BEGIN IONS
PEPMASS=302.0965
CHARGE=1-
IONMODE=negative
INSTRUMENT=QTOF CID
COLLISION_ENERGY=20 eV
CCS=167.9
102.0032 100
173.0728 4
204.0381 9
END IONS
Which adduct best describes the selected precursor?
[M-H]-
Molecular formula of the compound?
C15H17N3O2S
Compound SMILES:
C=CCNC(=O)CSCc1nc(-c2ccccc2C)no1
